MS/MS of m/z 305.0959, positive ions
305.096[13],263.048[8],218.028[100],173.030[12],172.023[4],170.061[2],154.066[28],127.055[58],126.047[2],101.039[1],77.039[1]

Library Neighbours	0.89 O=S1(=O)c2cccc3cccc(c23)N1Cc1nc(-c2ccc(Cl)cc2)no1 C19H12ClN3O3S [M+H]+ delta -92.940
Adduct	[M+H]+
Formula	C15H16N2O3S
Precursor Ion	C15H17N2O3S+
Neutral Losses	C3H6 (propene) to 263.048
Smiles	CC(C)NC(=O)CN1c2cccc3cccc(c23)S1(=O)=O
Instrument	Bruker timsTOF Pro 2
Collision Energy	stepped 20/40/60 eV
Ccs	166.2
